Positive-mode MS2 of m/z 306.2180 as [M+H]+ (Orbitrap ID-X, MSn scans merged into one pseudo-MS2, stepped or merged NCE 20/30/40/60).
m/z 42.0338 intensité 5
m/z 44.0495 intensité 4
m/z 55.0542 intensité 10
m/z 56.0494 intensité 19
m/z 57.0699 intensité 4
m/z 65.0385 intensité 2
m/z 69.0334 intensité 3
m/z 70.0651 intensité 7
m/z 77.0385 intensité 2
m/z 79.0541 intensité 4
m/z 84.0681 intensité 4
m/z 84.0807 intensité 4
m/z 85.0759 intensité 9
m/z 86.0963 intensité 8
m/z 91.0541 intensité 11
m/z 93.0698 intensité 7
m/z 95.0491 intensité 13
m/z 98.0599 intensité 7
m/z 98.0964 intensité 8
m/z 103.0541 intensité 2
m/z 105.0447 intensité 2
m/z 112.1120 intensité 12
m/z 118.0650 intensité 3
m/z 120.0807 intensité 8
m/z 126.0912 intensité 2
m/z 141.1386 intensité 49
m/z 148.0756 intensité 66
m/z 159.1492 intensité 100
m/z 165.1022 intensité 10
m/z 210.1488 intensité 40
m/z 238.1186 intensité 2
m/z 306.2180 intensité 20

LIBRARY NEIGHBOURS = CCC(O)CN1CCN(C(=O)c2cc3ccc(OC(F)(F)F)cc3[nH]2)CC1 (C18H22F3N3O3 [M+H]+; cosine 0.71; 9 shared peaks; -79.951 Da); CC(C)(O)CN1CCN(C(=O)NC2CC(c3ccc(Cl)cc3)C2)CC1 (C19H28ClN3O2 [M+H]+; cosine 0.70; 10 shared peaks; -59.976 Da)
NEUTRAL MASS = 305.2103
CANDIDATE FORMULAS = C17H27N3O2 (+1.3 ppm), C14H28FN3O3 (-2.4 ppm), C16H32ClNO2 (-4.7 ppm); 6 CHNOPSFCl formulas within 5 ppm
FORMULA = C17H27N3O2
SMILES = CC(C)(O)CN1CCN(C(=O)c2cc3c([nH]2)CCCC3)CC1
